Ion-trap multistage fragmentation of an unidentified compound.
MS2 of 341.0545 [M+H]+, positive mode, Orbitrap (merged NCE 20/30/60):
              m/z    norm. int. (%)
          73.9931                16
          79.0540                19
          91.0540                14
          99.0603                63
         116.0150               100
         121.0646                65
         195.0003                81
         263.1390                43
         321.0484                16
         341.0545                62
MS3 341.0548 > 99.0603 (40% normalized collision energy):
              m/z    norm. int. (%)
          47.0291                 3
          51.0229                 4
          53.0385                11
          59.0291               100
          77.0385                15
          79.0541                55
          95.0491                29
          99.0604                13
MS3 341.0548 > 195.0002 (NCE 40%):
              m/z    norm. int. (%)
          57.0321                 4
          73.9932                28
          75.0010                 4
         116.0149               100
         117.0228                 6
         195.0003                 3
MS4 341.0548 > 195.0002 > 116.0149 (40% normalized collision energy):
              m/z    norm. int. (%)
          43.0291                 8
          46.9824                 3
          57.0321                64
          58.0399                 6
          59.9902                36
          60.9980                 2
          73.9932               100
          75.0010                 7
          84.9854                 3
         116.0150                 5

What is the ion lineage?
C10H15F2N4O3S2+ -(C4H7FN4O3S2)-> C6H8F+
Which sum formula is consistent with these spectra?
C10H14F2N4O3S2
Q: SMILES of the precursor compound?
CS(=O)(=O)Nc1nnc(NC(=O)C2CCCC(F)(F)C2)s1
